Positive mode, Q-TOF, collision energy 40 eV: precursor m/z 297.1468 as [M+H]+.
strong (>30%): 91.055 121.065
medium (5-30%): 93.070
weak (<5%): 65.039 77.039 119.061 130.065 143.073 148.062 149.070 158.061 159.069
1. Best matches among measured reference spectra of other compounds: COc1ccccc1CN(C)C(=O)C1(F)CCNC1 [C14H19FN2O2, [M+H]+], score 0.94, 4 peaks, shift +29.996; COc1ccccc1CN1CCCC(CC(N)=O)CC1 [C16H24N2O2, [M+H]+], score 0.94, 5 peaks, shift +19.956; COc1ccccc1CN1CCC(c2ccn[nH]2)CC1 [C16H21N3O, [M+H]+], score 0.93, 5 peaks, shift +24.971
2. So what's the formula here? C15H16N6O
3. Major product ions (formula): 121.065 C8H9O+; 93.070 C7H9+; 91.055 C7H7+
4. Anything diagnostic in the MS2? 91.055 = benzyl/tropylium; 77.039 = phenyl
5. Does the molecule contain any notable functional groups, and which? methoxy, benzene ring
6. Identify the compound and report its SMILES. COc1ccccc1CN(c1ccc2nnnn2n1)C1CC1
